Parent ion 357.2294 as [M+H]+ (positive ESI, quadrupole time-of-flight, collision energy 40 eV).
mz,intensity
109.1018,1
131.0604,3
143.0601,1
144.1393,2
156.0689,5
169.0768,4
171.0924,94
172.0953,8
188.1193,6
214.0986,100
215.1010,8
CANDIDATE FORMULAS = C14H34Cl2N6 (-0.2 ppm), C20H28N4O2 (+2.5 ppm), C17H32ClF3N2 (+4.2 ppm), C17H34F2O3S (+6.9 ppm); 33 CHNOPSFCl formulas within 10 ppm
FORMULA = C20H28N4O2
SMILES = CC1(CNC(=O)NCc2nc3ccccc3n2C2CC2)CCCCC1O
